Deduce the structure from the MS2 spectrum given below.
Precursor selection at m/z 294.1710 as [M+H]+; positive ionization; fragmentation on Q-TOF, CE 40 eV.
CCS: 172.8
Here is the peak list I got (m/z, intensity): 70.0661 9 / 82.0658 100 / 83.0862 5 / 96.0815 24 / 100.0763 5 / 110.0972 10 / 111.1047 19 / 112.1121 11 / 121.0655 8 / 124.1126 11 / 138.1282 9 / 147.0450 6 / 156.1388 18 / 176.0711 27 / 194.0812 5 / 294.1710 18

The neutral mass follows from [M+H]+ as 294.1710 - 1.0073 = 293.1637 Da.
10 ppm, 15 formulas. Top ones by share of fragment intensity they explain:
C9H23N7O2S +1.1 ppm, 97%
C16H23NO4 +3.5 ppm, 100%
C14H20FN5O -5.0 ppm, 96%
C11H24ClN5O2 +6.4 ppm, 85%
C9H20FN7O3 +8.7 ppm, 95%
Final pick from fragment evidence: C16H23NO4, at +3.5 ppm, RDBE 6.
Main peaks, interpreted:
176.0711 C10H10NO2+, loss of C6H14O2
156.1388 C9H18NO+, loss of C7H6O3
124.1126 C8H14N+, loss of C8H10O4
112.1121 C7H14N+, loss of C9H10O4
111.1047 C7H13N+, loss of C9H11O4
96.0815 C6H10N+, loss of C10H14O4
82.0658 C5H8N+, loss of C11H16O4
Which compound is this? 3-[2-(4-ethyl-4-hydroxypiperidin-1-yl)ethoxy]benzoic acid, C16H23NO4, SMILES CCC1(O)CCN(CCOc2cccc(C(=O)O)c2)CC1.
